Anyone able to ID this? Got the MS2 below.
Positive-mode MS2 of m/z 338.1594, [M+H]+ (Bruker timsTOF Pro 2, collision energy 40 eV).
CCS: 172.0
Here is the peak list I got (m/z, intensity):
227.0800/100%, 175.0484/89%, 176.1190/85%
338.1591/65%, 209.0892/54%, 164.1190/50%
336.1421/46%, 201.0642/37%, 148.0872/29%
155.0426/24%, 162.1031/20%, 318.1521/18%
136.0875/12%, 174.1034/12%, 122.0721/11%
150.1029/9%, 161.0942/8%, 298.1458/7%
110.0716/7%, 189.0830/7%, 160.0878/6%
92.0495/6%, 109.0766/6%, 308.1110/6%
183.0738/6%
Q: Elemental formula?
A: C16H18F3N5
Q: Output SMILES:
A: FC(F)(F)c1cccc(N2CCC(c3n[nH]c(C4CC4)n3)CC2)n1
